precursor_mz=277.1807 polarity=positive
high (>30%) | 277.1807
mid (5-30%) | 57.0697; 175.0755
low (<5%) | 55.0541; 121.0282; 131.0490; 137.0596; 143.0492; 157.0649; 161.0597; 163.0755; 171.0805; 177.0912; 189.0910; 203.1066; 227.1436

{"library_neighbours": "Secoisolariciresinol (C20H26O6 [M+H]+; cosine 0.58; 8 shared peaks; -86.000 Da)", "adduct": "[M+H]+", "formula": "C17H24O3", "smiles": "CCCCCCCC(=O)C=Cc1ccc(O)c(OC)c1", "instrument": "Orbitrap ID-X", "collision_energy": "NCE 20"}
